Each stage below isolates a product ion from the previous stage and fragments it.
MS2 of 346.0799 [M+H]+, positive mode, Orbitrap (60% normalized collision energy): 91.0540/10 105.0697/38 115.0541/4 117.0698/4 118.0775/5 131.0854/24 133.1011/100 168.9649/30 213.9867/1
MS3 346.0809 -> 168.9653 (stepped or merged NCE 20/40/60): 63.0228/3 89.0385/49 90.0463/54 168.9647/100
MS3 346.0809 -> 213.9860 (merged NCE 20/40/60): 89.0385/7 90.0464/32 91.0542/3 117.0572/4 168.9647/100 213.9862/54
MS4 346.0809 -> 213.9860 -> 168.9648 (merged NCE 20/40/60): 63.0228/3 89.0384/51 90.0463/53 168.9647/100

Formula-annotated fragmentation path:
C18H21BrNO+ -(C11H15NO)-> C7H6Br+
C18H21BrNO+ -(C10H12)-> C8H9BrNO+ -(CH3NO)-> C7H6Br+
Question: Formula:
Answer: C18H20BrNO
Question: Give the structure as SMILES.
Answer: Cc1ccc(C)c(C(C)NC(=O)Cc2ccc(Br)cc2)c1
